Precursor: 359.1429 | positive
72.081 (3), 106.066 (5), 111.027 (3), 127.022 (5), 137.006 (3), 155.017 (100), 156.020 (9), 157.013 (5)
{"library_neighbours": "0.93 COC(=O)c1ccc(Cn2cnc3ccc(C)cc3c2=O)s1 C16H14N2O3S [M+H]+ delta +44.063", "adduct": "[M+H]+", "candidate_formulas": "C19H22N2O3S (+1.4 ppm), C11H18N8O6 (+1.9 ppm), C9H23FN8O2S2 (-3.7 ppm), C11H27ClN6OS2 (-5.6 ppm), C14H26ClF2N2O2P (-9.0 ppm); 92 CHNOPSFCl formulas within 10 ppm", "formula": "C19H22N2O3S", "fragments": "155.017 C7H7O2S+, 127.022 C6H7OS+, 106.066 C7H8N+", "groups": "carboxylic acid, lactam, tertiary amine, benzene ring, thiophene", "smiles": "CCN(Cc1cc(C(=O)O)sc1C)C1CCN(c2ccccc2)C1=O", "instrument": "Bruker timsTOF Pro 2", "collision_energy": "40 eV", "ccs": "187.6"}
